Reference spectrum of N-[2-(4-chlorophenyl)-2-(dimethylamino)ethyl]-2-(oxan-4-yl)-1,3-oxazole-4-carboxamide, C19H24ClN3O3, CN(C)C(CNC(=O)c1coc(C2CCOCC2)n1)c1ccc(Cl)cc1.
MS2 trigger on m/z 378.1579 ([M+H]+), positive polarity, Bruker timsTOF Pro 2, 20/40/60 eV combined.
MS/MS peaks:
- > 30 %: 333.102 [C17H18ClN2O3+]	180.066 [C9H10NO3+]
- 5–30 %: 378.159 [C19H25ClN3O3+]	152.072 [C8H10NO2+]	150.056 [C8H8NO2+]
- ≤ 5 %: 94.066 [C6H8N+]	122.061 [C7H8NO+]	106.066 [C7H8N+]	134.061 [C8H8NO+]	124.076 [C7H10NO+]	162.056 [C9H8NO2+]	315.091 [C17H16ClN2O2+]	96.081 [C6H10N+]
